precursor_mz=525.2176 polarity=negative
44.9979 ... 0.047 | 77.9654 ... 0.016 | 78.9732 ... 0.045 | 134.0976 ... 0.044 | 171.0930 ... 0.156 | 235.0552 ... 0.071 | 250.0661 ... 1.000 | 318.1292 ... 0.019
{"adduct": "[M+HCOO]-", "neutral_mass": "480.2195", "candidate_formulas": "C26H32N4O3S (-0.2 ppm), C16H30F2N10O3S (+0.6 ppm), C21H27F3N8O2 (-3.1 ppm), C18H31ClF2N8O3 (+3.8 ppm), C19H36ClF3N2O6 (-4.2 ppm); 114 CHNOPSFCl formulas within 5 ppm", "formula": "C26H32N4O3S", "smiles": "Cc1cc(C)c(NC(=O)C2CCN(S(=O)(=O)c3c(C)nn(-c4ccccc4)c3C)CC2)c(C)c1", "name": "1-[(3,5-DIMETHYL-1-PHENYL-1H-PYRAZOL-4-YL)SULFONYL]-N-(2,4,6-TRIMETHYLPHENYL)PIPERIDINE-4-CARBOXAMIDE", "instrument": "Orbitrap ID-X", "collision_energy": "NCE 60"}
